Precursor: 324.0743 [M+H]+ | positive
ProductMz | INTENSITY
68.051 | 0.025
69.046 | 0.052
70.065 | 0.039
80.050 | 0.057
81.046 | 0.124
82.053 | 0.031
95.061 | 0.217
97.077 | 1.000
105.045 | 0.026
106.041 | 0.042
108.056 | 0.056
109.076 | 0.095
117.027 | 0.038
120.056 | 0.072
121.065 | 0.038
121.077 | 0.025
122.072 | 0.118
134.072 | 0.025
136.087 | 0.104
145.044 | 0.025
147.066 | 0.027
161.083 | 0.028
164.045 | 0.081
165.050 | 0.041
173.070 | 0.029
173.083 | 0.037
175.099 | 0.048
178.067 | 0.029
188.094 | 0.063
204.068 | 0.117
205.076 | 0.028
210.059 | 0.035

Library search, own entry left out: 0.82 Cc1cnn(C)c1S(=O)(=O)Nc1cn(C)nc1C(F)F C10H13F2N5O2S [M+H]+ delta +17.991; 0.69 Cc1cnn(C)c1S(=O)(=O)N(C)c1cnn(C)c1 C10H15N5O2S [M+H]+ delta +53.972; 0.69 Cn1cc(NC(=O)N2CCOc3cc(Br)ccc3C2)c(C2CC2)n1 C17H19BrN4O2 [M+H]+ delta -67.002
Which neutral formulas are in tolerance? C18H8F3N3 (0.0 ppm), C10H12F3N5O2S (+2.0 ppm), C11H13F3N3O3P (+7.3 ppm), C8H16ClF2N3O6 (-7.9 ppm); 74 CHNOPSFCl formulas within 10 ppm
What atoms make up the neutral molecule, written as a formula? C10H12F3N5O2S
Rings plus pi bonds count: 6
Identify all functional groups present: sulfonamide, pyrazole, trifluoromethyl
Tentative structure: Cc1cnn(C)c1S(=O)(=O)Nc1cn(C)nc1C(F)(F)F
MS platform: Bruker timsTOF Pro 2
Energy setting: 60 eV
Collision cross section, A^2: 160.1
